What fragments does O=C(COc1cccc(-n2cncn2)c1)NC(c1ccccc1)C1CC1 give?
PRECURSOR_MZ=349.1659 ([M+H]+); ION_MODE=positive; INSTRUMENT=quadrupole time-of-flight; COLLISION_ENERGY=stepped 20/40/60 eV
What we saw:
349.167 999
174.067 89
162.067 142
161.059 130
133.064 96
131.086 515
116.063 96
91.055 394
